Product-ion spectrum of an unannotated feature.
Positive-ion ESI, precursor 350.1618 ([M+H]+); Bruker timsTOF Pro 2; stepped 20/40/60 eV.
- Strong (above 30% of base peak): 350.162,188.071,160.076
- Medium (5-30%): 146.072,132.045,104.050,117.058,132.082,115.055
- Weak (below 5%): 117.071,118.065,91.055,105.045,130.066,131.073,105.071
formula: C19H19N5O2
groups: amide, lactam, benzene ring, pyridine, imidazole
smiles: Cn1c(CNC(=O)c2cccc(N3CCCC3=O)c2)nc2cccnc21
